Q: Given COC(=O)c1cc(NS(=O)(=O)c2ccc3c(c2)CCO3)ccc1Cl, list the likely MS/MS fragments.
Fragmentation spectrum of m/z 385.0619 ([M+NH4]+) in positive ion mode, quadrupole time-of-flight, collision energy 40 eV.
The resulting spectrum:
strong (>30%): 119.0492 135.0443 154.0058 183.0109 336.0094
medium (5-30%): 91.0544 126.0100 152.9994 167.0171 185.0299 254.0321
weak (<5%): 117.0329 185.0227 215.9502
CCS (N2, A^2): 189.9
